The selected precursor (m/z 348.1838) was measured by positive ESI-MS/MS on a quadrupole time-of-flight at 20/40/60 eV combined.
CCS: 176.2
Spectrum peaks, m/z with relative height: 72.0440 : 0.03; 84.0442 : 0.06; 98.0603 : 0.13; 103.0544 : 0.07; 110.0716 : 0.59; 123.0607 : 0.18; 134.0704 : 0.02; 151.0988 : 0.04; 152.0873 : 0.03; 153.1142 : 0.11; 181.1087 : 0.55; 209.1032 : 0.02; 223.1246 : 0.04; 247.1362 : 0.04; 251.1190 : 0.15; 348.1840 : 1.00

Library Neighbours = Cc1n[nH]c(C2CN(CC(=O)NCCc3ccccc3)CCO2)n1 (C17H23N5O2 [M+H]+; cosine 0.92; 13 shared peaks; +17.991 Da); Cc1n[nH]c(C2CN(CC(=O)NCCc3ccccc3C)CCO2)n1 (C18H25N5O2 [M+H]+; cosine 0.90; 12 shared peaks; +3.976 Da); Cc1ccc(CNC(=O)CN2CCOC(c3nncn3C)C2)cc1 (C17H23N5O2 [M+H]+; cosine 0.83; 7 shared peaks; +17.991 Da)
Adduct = [M+H]+
Formula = C17H22FN5O2
Fragments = 251.1190 C13H16FN2O2+, 223.1246 C12H16FN2O+, 181.1087 C8H13N4O+, 123.0607 C8H8F+, 110.0716 C5H8N3+, 103.0544 C8H7+, 98.0603 C5H8NO+, 84.0442 C4H6NO+
Groups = amide; tertiary amine; benzene ring; morpholine; aryl fluoride
Smiles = Cc1n[nH]c(C2CN(CC(=O)NCCc3ccc(F)cc3)CCO2)n1
